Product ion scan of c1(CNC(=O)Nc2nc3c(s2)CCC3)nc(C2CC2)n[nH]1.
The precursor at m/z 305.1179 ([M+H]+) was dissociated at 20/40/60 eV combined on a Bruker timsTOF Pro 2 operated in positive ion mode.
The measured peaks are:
68.0502:4 99.0263:6 122.0715:39[C6H8N3+] 139.0981:71[C6H11N4+] 140.0160:3 167.0277:100[C7H7N2OS+] 169.0238:5
Collision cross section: 172.2
